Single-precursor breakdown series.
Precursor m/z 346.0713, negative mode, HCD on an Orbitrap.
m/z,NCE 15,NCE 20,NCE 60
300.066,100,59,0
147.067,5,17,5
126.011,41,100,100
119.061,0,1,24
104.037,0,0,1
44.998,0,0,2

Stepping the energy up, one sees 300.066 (C14H11ClN5O-) lose its lead to 126.011 (C6H5ClN-).
1. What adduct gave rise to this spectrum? [M+HCOO]-
2. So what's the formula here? C14H12ClN5O
3. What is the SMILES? Cn1nnc2cc(NC(=O)Nc3ccc(Cl)cc3)ccc21
